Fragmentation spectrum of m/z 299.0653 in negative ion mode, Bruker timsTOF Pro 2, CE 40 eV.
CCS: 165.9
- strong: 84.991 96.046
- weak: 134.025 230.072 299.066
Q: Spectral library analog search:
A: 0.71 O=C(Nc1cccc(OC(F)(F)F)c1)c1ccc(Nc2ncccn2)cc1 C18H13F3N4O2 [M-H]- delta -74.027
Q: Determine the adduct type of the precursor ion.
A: [M-H]-
Q: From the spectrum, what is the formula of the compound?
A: C13H11F3N2O3
Q: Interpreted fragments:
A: 96.046 C5H6NO-, 84.991 CF3O-
Q: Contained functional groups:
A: amide; benzene ring; trifluoromethyl
Q: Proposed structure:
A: Cc1nc(C)c(C(=O)Nc2ccc(OC(F)(F)F)cc2)o1
